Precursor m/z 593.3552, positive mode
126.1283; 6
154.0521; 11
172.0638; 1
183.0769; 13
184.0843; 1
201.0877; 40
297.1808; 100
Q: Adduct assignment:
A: [2M+H]+
Q: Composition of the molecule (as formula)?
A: C15H24N2O4
Q: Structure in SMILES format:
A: O=C(O)CCNC(=O)C1CC(=O)N(C2CCCCCC2)C1
Q: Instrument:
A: Bruker timsTOF Pro 2
Q: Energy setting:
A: 20/40/60 eV combined
Q: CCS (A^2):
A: 238.6
